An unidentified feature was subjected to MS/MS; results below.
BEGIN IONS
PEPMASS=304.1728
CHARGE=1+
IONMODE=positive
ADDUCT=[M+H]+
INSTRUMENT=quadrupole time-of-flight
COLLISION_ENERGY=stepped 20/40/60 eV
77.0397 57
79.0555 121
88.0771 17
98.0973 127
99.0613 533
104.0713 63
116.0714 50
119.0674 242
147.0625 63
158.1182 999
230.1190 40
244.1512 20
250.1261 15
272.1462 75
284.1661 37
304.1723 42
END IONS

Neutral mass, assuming [M+H]+: 304.1728 - 1.0073 = 303.1655 Da.
There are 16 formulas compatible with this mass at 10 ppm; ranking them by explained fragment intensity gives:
C15H23F2NO3 +3.0 ppm, 100%
C18H22FNO2 +6.8 ppm, 90%
C15H26FNO2S -4.3 ppm, 85%
m/z 119.0674: C6H9F2+ (C15H23F2NO3); unassigned (C18H22FNO2).
Highest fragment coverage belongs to C15H23F2NO3, which deviates by +3.0 ppm and has RDBE 4.
Fragments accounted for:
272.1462 C14H20F2NO2+, loss of methanol (CH4O)
158.1182 C8H16NO2+, loss of C7H8F2O
119.0674 C6H9F2+, loss of C9H15NO3
99.0613 C6H8F+, loss of C9H16FNO3
98.0973 C6H12N+, loss of C9H12F2O3
Likely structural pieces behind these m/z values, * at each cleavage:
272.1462 *C(=O)C(C)N(C(=O)C1CCC(F)(F)CC1)C1CCC1
158.1182 *N(C1CCC1)C(C)C(=O)OC
119.0674 *C1CCC(F)(F)CC1
98.0973 *C(C)N(*)C1CCC1
Identity: methyl 2-[N-cyclobutyl-1-(4,4-difluorocyclohexyl)formamido]propanoate, C15H23F2NO3, structure COC(=O)C(C)N(C(=O)C1CCC(F)(F)CC1)C1CCC1.
